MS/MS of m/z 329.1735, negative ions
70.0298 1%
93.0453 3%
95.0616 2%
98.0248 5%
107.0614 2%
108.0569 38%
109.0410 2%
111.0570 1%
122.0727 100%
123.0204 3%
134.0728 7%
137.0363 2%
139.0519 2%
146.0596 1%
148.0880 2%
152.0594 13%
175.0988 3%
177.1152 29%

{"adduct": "[M-H]-", "formula": "C16H22N6O2", "fragments": "177.1152 C9H13N4-; 134.0728 C7H8N3-; 123.0204 C5H3N2O2-; 122.0727 C6H8N3-; 108.0569 C5H6N3-", "smiles": "CCc1noc(C)c1NC(=O)N1CCN(c2ccnc(C)n2)CC1", "instrument": "Bruker timsTOF Pro 2", "collision_energy": "40 eV", "ccs": "187.0"}
